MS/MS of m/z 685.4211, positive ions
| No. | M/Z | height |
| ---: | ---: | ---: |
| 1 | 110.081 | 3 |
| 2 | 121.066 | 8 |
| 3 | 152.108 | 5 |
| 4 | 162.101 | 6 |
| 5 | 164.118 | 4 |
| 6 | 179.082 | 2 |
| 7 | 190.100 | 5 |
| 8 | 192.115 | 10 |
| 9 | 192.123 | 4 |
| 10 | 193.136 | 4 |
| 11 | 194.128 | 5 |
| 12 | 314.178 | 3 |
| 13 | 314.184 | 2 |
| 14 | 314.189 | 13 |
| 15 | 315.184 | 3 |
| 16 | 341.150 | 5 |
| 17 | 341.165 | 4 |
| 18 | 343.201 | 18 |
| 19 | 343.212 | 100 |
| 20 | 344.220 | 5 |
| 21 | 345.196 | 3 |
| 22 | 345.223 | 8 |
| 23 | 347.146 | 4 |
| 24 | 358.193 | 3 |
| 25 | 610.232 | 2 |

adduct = [2M+H]+
neutral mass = 342.2056
formula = C19H26N4O2
fragments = 343.212 C19H27N4O2+; 192.115 C10H14N3O+; 121.066 C8H9O+
smiles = COc1cccc(CN(C)C(=O)C2CNCC2c2cnn(C)c2C)c1
instrument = Bruker timsTOF Pro 2
collision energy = stepped 20/40/60 eV
ccs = 265.3
